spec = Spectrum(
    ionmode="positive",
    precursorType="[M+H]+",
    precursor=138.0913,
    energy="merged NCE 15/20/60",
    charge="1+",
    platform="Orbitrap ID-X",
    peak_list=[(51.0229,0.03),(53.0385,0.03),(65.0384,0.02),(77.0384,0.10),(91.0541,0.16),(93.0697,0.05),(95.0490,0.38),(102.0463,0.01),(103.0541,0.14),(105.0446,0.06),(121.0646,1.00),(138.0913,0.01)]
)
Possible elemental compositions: C8H11NO (-0.3 ppm). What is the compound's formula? C8H11NO. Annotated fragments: 121.0646 C8H9O+; 103.0541 C8H7+; 95.0490 C6H7O+; 91.0541 C7H7+; 77.0384 C6H5+. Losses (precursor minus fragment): H3N (ammonia) to 121.0646. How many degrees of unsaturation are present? 4. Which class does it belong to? Benzene and substituted derivatives / Phenethylamines. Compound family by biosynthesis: Alkaloids > Tyrosine alkaloids > Phenylethylamines. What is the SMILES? NCCc1ccc(O)cc1. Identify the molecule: tyramine. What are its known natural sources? Desmodium triflorum, Senegalia berlandieri and 31 more.
